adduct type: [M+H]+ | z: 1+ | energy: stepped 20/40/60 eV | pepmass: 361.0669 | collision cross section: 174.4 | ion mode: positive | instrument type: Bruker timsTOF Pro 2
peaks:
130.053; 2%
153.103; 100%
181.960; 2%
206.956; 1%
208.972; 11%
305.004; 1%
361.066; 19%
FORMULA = C16H17BrN4O
SMILES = N1(c2ccc(Br)cc2C#N)CC(c2nc(C(C)(C)C)no2)C1
